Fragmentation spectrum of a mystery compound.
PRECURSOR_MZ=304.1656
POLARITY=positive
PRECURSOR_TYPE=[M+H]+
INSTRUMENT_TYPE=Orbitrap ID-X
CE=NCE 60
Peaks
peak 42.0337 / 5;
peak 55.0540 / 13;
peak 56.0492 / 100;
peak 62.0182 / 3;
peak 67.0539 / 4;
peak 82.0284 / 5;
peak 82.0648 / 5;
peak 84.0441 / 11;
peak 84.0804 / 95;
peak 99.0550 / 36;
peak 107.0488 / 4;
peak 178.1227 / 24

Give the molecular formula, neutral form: C16H21N3O3. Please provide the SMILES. NC(=O)NC1(C(=O)N2CCC(c3ccc(O)cc3)CC2)CC1.
